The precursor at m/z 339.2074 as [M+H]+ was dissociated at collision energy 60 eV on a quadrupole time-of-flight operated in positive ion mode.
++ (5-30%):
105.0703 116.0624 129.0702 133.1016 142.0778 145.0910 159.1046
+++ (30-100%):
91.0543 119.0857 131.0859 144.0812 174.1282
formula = C21H26N2O2
smiles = c1c(C)ccc2c1CCN(C(C)C(=O)NCc1ccccc1OC)C2
